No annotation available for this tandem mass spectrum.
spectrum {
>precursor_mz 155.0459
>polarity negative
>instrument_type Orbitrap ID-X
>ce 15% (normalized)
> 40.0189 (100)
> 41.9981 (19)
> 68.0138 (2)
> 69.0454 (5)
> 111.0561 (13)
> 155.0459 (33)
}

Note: [M-H]- assumed; M = 155.0459 + 1.0073 = 156.0532 Da.
The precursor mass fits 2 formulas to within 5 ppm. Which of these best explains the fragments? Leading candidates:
C4H10F2N2S -0.6 ppm, 75%
C6H8N2O3 -2.0 ppm, 100%
With C6H8N2O3, the peak at m/z 41.9981 becomes CNO-; with C4H10F2N2S it stays unassigned.
In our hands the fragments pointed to C6H8N2O3: -2.0 ppm, RDBE 4.
My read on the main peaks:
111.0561 C5H7N2O-, loss of carbon dioxide (CO2)
69.0454 C3H5N2-, loss of C3H2O3
41.9981 CNO-, loss of C5H7NO2; cyanate
Here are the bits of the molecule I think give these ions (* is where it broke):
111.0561 *c1cc(=O)n(CC)[nH]1
Correct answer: O=C(O)c1cc(=O)n(CC)[nH]1 with formula C6H8N2O3
